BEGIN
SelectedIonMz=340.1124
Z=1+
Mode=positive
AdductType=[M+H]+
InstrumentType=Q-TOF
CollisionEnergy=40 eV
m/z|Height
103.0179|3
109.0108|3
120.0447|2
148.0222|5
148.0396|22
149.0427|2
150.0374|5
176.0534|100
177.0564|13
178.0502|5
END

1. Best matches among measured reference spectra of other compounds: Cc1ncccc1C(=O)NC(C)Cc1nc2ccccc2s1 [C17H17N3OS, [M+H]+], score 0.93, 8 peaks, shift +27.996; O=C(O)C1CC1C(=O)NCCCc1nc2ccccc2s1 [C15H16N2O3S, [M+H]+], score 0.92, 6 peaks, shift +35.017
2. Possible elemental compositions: C18H14F5N (+1.4 ppm), C18H17N3O2S (+2.9 ppm), C15H16ClF2N5 (-3.3 ppm); 75 CHNOPSFCl formulas within 10 ppm
3. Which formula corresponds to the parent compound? C18H17N3O2S
4. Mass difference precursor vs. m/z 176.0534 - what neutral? C8H8N2O2
5. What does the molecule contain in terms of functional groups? amide, benzene ring, thiazole
6. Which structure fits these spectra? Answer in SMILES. C(N)(=O)c1ccc(C(=O)NC(C)Cc2nc3ccccc3s2)cc1
